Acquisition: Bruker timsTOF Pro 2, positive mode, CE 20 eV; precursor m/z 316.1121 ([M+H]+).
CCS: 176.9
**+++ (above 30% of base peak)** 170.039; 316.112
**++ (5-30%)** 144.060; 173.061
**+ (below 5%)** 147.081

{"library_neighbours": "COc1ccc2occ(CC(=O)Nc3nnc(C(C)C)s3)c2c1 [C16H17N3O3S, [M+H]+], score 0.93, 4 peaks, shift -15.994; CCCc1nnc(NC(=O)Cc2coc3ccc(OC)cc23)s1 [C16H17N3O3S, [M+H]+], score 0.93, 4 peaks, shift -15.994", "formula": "C16H17N3O2S", "fragments": "173.061 C11H9O2+; 170.039 C6H8N3OS+; 144.060 C5H10N3S+", "smiles": "Cc1ccc2occ(CC(=O)Nc3nnc(C(C)C)s3)c2c1", "name": "2-(5-methyl-1-benzofuran-3-yl)-N-[5-(propan-2-yl)-1,3,4-thiadiazol-2-yl]acetamide"}
